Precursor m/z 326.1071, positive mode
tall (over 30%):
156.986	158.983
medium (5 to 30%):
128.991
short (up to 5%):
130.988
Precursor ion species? [M+H]+
Candidate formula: C15H17ClFN3O2
List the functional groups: amide, benzene ring, aryl fluoride, aryl chloride
Give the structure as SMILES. CC(NC(=O)c1ccc(Cl)cc1F)c1nc(C(C)(C)C)no1
Instrument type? Bruker timsTOF Pro 2
Which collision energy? 40 eV
CCS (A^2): 175.2
